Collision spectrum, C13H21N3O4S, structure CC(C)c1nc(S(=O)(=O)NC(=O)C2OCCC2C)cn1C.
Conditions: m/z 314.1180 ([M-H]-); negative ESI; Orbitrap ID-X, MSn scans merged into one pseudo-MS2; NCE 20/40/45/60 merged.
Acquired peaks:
mass=41.998, height=15 [CNO-]; mass=63.962, height=9 [O2S-]; mass=77.965, height=9 [NO2S-]; mass=78.973, height=10 [HNO2S-];
mass=95.025, height=7; mass=95.049, height=4; mass=96.033, height=8; mass=106.041, height=3;
mass=107.061, height=3 [C6H7N2-]; mass=108.057, height=4; mass=109.040, height=3; mass=123.080, height=3;
mass=123.093, height=18 [C7H11N2-]; mass=187.054, height=15 [C7H11N2O2S-]; mass=202.065, height=55 [C7H12N3O2S-]; mass=314.118, height=100 [C13H20N3O4S-]
